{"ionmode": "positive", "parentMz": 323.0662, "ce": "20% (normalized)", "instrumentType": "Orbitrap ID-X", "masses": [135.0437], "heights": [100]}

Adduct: [M+H]+
Formula: C15H12F2N2O2S
Smiles: Fc1cc(F)cc(NC(=S)NCc2ccc3c(c2)OCO3)c1
